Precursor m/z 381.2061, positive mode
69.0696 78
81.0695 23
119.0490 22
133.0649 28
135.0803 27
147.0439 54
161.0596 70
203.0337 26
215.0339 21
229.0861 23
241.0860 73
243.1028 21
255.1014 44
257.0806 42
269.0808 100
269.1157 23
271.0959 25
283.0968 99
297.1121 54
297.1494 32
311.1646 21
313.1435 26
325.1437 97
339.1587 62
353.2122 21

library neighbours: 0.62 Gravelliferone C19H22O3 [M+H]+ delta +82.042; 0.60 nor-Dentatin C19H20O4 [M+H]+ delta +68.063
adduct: [M+H]+
candidate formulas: C24H28O4 (+0.2 ppm), C22H30F2OS (+0.7 ppm), C12H28F4N6OS (+1.8 ppm), C19H28F4O3 (+3.6 ppm), C18H37O2PS2 (+4.1 ppm); 30 CHNOPSFCl formulas within 5 ppm
formula: C24H28O4
fragments: 325.1437 C20H21O4+, 283.0968 C17H15O4+, 269.0808 C16H13O4+
smiles: C=CC(C)(C)c1cc2c(O)c3c(c(C(C)(C)C=C)c2oc1=O)OC(C)(C)C=C3
name: Clausarin
reported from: Clausena excavata, Citrus trifoliata, Citrus maxima and others
instrument: Orbitrap ID-X
collision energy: NCE 45
